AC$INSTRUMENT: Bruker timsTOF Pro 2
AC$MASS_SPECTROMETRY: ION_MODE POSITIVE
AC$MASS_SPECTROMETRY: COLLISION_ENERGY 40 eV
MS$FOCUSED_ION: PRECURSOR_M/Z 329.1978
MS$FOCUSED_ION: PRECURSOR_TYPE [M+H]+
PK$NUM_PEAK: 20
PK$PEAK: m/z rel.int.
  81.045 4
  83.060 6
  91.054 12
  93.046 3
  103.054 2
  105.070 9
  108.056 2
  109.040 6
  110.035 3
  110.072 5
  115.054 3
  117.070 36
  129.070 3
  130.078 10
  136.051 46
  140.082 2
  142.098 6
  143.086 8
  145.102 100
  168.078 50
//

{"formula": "C18H24N4O2", "smiles": "COCCn1cc(NC(=O)NCC2CCCc3ccccc32)cn1", "name": "3-[1-(2-methoxyethyl)-1H-pyrazol-4-yl]-1-[(1,2,3,4-tetrahydronaphthalen-1-yl)methyl]urea"}
